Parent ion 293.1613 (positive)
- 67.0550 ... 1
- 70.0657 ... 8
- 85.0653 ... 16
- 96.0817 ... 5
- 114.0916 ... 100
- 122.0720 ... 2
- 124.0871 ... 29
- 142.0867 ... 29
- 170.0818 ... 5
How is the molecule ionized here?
[M+H]+
Anyone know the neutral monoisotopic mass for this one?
292.1535
Elemental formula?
C14H20N4O3
DBE:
7
Deduced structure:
O=C(CN1CCCCC(O)C1=O)N1CCn2ccnc2C1
Which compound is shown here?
3-hydroxy-1-(2-{5H,6H,7H,8H-imidazo[1,2-a]pyrazin-7-yl}-2-oxoethyl)azepan-2-one
Instrument:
Bruker timsTOF Pro 2
Which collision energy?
40 eV
CCS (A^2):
163.2
